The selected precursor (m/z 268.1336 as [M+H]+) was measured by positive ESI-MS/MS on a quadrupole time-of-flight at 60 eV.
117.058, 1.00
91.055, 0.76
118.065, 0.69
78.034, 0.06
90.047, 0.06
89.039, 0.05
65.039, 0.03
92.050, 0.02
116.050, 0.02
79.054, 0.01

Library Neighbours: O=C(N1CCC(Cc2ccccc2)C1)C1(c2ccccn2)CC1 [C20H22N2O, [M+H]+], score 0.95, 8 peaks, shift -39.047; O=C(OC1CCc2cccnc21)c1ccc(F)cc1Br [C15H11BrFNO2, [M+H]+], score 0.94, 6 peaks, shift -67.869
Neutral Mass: 267.1259
Formula: C17H17NO2
Precursor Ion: C17H18NO2+
Fragments: 118.065 C8H8N+, 117.058 C8H7N+, 91.055 C7H7+, 90.047 C7H6+, 89.039 C7H5+, 78.034 C5H4N+
Diagnostic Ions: 91.055 = benzyl/tropylium
Smiles: c12cccnc1C(OC(=O)c1ccc(CC)cc1)CC2
